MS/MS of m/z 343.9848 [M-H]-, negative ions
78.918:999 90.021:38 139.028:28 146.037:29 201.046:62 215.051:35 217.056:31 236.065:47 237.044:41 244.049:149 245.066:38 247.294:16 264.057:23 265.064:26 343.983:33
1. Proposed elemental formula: C15H9BrFN3O
2. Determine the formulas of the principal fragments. 244.049 C15H6N3O-; 78.918 Br-
3. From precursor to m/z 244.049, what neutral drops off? BrFH2
4. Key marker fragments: 78.918 = bromide
5. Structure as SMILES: O=c1[nH]c(C=Cc2ccc(Br)c(F)c2)nc2cnccc12
6. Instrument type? Bruker timsTOF Pro 2
7. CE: 60 eV
8. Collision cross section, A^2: 171.0
